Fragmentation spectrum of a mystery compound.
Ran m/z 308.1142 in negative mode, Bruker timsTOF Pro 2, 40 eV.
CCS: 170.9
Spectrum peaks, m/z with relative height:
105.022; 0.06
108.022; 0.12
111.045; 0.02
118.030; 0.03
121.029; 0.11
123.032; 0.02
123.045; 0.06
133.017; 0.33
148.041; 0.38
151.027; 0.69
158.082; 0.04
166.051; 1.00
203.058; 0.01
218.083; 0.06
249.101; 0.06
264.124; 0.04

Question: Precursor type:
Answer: [M-H]-
Question: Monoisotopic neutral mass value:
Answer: 309.1212
Question: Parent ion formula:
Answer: C15H18NO6-
Question: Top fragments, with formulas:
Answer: 218.083 C12H12NO3-, 166.051 C8H8NO3-, 151.027 C7H5NO3-, 148.041 C8H6NO2-, 133.017 C7H3NO2-, 123.045 C7H7O2-, 121.029 C7H5O2-, 108.022 C6H4O2-
Question: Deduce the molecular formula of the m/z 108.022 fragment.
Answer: C6H4O2-
Question: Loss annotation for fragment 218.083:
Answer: C3H6O3
Question: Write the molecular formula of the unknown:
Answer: C15H19NO6
Question: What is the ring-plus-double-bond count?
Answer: 7
Question: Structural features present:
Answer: carboxylic acid, amide, phenol, methoxy, benzene ring
Question: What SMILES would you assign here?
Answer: COc1ccc(C(=O)NC2(CC(=O)O)CCOCC2)c(O)c1
